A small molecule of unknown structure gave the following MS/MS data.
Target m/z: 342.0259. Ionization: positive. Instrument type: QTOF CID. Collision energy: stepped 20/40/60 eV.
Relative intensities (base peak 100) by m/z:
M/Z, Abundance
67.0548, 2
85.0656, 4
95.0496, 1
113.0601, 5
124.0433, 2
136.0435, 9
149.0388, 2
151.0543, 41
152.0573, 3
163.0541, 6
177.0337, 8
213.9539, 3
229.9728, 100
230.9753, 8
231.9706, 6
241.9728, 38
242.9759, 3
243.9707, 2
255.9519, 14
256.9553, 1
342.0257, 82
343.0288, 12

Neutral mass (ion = [M+H]+): 342.0259 - 1.0073 = 341.0186 Da.
Allowing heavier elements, C13H13BrFN3O2 fits at +3.2 ppm (RDBE 8).
Diagnostic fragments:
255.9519 C8H4BrFN3O+, loss of C5H10O
241.9728 C8H6BrFN3+, loss of C5H8O2
229.9728 C7H6BrFN3+, loss of C6H8O2
136.0435 C7H5FN2+, loss of C6H9BrNO2
113.0601 C6H9O2+, loss of C7H5BrFN3
Bond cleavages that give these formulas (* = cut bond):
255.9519 *C(=O)Nc1nc2cc(Br)c(F)cc2[nH]1
229.9728 *Nc1nc2cc(Br)c(F)cc2[nH]1
136.0435 *c1nc2cc(*)c(F)cc2[nH]1
113.0601 *C(=O)C1CCCOC1
Pretty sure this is C1OCCCC1C(=O)Nc1nc2cc(Br)c(F)cc2[nH]1 - formula checks out as C13H13BrFN3O2.
This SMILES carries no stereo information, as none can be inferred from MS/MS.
